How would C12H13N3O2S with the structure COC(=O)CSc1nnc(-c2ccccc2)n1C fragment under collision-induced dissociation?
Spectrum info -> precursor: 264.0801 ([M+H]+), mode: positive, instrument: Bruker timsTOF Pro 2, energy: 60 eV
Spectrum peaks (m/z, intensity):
77.039; 100 | 91.054; 14 | 103.042; 4 | 104.050; 79 | 105.034; 16 | 116.050; 33 | 118.066; 98 | 131.061; 35 | 132.069; 55 | 158.072; 12 | 190.044; 43.
